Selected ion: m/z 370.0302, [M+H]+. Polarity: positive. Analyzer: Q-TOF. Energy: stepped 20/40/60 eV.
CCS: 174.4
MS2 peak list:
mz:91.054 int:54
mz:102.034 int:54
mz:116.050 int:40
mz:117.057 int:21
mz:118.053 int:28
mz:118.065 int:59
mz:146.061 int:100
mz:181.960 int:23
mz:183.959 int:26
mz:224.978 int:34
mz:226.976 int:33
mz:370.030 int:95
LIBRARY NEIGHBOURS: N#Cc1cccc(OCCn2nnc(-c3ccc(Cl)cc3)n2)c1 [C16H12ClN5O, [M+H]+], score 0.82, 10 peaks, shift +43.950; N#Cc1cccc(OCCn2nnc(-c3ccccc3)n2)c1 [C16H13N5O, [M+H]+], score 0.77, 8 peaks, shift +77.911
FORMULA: C16H12BrN5O
FRAGMENTS: 146.061 C9H8NO+; 118.065 C8H8N+; 116.050 C8H6N+; 102.034 C7H4N+; 91.054 C7H7+
GROUPS: nitrile, benzene ring, aryl bromide
NAME: 3-{2-[5-(4-bromophenyl)-2H-1,2,3,4-tetrazol-2-yl]ethoxy}benzonitrile
SMILES: N#Cc1cccc(OCCn2nnc(-c3ccc(Br)cc3)n2)c1
